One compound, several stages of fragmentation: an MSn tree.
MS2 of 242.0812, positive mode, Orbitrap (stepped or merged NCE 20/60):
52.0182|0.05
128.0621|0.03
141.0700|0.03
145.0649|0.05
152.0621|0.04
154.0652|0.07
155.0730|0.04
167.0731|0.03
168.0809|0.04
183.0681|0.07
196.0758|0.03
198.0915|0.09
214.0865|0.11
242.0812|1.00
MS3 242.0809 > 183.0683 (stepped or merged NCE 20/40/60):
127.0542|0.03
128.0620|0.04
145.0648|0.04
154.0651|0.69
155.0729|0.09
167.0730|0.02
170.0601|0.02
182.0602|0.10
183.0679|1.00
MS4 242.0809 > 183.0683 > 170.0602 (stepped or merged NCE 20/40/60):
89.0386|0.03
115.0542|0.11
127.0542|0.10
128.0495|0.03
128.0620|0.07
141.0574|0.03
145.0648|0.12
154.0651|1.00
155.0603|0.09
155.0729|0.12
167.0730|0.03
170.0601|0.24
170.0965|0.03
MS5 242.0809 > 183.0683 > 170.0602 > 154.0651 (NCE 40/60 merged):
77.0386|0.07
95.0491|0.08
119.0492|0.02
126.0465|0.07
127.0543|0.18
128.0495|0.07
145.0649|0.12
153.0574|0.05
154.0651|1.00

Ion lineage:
C14H12NO3+ -(C2H3O2)-> C12H9NO+ -(CH)-> C11H8NO+ -(O)-> C11H8N+
Q: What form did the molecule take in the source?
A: [M+H]+
Q: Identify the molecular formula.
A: C14H11NO3
Q: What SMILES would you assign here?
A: O=C(O)c1cncc(-c2ccc3c(c2)CCO3)c1
